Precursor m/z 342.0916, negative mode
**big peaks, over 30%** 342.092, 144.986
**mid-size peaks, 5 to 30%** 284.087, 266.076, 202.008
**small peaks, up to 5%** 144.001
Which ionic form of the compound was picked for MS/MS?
[M-H]-
Q: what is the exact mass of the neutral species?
343.0987
Formulas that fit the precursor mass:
C16H19ClFNO4 (+0.6 ppm), C9H16ClF2N7O3 (+5.1 ppm), C13H17N3O8 (-7.8 ppm); 78 CHNOPSFCl formulas within 10 ppm
Deduce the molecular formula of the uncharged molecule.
C16H19ClFNO4
Q: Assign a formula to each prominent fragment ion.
284.087 C14H16ClFNO2-, 266.076 C14H14ClFNO-, 202.008 C8H6ClFNO2-, 144.986 C6H3ClFO-
SMILES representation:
O=C(COc1ccc(Cl)c(F)c1)NC1CC(O)C12CCOCC2
Which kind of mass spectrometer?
Bruker timsTOF Pro 2
Which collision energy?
20 eV
CCS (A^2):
177.3
